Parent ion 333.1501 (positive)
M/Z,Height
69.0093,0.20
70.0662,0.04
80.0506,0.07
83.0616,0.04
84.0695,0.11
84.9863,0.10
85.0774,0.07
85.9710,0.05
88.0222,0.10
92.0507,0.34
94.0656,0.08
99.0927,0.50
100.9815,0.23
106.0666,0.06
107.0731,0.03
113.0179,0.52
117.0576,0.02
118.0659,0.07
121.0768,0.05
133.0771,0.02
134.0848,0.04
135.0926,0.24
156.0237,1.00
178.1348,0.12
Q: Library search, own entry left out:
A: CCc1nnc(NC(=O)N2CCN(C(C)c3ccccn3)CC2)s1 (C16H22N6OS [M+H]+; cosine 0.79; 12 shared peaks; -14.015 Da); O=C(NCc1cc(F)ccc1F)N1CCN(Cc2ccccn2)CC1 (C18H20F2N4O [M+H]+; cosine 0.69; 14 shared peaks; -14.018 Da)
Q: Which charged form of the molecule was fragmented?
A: [M+H]+
Q: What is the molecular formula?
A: C15H20N6OS
Q: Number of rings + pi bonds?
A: 9
Q: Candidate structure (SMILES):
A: CCc1nnc(NC(=O)N2CCN(Cc3ccccn3)CC2)s1
Q: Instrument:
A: Bruker timsTOF Pro 2
Q: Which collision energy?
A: 60 eV
Q: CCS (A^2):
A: 184.3
